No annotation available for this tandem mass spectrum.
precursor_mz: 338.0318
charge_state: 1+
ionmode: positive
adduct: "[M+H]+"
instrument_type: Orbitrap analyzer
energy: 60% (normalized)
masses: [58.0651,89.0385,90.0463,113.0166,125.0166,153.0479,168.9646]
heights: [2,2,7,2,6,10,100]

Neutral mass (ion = [M+H]+): 338.0318 - 1.0073 = 337.0245 Da.
Elemental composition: C14H16BrN3S, -0.9 ppm, RDBE 8.
With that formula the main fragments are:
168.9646 C7H6Br+, loss of C7H11N3S
153.0479 C7H9N2S+, loss of C7H8BrN
125.0166 C5H5N2S+, loss of C9H12BrN
90.0463 C7H6+, loss of C7H11BrN3S
Fragment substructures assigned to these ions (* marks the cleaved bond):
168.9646 *Cc1ccc(Br)cc1
153.0479 *CCCSc1ncccn1
125.0166 *CSc1ncccn1
90.0463 *Cc1ccc(*)cc1
It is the C14H16BrN3S compound drawn as Brc1ccc(CNCCCSc2ncccn2)cc1.
